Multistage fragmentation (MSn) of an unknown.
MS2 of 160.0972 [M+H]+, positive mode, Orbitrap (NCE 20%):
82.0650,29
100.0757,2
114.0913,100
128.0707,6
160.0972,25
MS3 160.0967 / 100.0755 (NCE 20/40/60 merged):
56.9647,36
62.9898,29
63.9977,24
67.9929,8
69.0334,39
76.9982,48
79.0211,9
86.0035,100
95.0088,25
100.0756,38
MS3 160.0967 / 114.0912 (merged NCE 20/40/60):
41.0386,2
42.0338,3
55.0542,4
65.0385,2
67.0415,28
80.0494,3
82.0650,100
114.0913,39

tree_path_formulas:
C7H14NO3+, minus C2H4O2 gives C5H10NO+
C7H14NO3+, minus CH2O2 gives C6H12NO+
Q: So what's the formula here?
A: C7H13NO3
Q: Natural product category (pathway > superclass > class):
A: Alkaloids > Ornithine alkaloids > Pyrrolidine alkaloids
Q: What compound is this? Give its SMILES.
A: COC1CC(C(=O)O)N(C)C1
Q: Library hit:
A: (2S,4S)-4-Methoxy-1-methylpyrrolidine-2-carboxylic acid
Q: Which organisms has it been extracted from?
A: Petiveria alliacea
